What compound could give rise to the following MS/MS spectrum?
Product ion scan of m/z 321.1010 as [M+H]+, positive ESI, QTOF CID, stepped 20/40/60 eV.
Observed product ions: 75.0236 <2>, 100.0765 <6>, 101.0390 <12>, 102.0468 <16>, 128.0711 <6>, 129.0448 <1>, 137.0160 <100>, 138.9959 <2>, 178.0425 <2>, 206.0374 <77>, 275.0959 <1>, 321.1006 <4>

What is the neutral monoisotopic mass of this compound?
320.0928
Can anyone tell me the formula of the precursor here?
C16H18ClN2O3+
Note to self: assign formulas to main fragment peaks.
206.0374 C11H9ClNO+; 128.0711 C6H10NO2+; 100.0765 C5H10NO+
Give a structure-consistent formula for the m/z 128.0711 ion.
C6H10NO2+
Seeing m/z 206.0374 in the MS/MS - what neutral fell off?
C5H9NO2
Elemental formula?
C16H17ClN2O3
Unsaturation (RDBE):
9
Substructure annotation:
carboxylic acid; tertiary amine; benzene ring; pyrrolidine; aryl chloride
Canonical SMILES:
Cc1nc(CN2CCCC2C(=O)O)oc1-c1ccc(Cl)cc1
Q: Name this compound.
1-{[5-(4-chlorophenyl)-4-methyl-1,3-oxazol-2-yl]methyl}pyrrolidine-2-carboxylic acid
